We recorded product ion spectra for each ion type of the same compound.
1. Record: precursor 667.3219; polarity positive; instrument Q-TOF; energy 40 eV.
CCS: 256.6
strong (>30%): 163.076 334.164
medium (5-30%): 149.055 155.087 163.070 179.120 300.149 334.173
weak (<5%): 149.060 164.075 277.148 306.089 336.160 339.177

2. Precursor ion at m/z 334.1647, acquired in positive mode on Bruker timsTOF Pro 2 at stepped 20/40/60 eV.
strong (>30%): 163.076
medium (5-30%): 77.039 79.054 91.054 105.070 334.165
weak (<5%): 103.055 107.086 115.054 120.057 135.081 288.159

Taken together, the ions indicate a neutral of 333.1573 from 667.3219 as [2M+H]+, 333.1574 from 334.1647 as [M+H]+.
- Formula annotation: C18H23NO5
- Major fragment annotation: from the [M+H]+ precursor, 163.076 C10H11O2+; 105.070 C8H9+; 91.054 C7H7+; 79.054 C6H7+; 77.039 C6H5+
- What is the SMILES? COc1c(C)cc(C(=O)N2CC3COCCC3(C(=O)O)C2)cc1C
